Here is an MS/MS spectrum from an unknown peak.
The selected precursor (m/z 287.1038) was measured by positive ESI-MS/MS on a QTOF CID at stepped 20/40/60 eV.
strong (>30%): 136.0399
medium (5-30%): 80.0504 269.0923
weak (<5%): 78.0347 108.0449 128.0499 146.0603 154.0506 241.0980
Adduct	[M+H]+
Neutral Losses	H2O (water) to 269.0923
Formula	C15H14N2O4
Smiles	O=C(O)Cc1ccccc1NC(=O)c1coc(C2CC2)n1
